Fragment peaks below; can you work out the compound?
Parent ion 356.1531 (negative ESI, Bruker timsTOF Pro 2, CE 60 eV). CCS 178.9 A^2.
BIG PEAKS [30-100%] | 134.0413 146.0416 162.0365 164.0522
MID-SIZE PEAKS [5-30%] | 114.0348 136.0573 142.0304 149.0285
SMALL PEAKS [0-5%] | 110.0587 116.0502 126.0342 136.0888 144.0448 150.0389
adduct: [M-H]-
precursor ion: C18H19FN5O2-
formula: C18H20FN5O2
smiles: O=C1CC(C(=O)NCc2nnc3n2CCCCC3)c2ccc(F)cc2N1
